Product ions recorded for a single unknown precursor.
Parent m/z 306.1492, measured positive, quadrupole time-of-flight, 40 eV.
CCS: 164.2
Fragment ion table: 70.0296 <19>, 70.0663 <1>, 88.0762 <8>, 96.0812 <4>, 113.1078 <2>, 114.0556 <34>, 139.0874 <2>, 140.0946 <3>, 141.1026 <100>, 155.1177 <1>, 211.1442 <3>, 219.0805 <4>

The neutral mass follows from [M+H]+ as 306.1492 - 1.0073 = 305.1419 Da.
formula_candidates=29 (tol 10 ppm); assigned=C12H23N3O4S; error=+3.3 ppm; rdbe=3
Assign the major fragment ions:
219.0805 C8H15N2O3S+, loss of morpholine (C4H9NO)
211.1442 C11H19N2O2+, loss of CH5NO2S
141.1026 C7H13N2O+, loss of C5H11NO3S
114.0556 C5H8NO2+, loss of C7H16N2O2S
96.0812 C6H10N+, loss of C6H14N2O4S
88.0762 C4H10NO+, loss of C8H14N2O3S
70.0296 C3H4NO+, loss of C9H20N2O3S
Match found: C12H23N3O4S / CS(=O)(=O)NCC1CCCCN1C(=O)N1CCOCC1
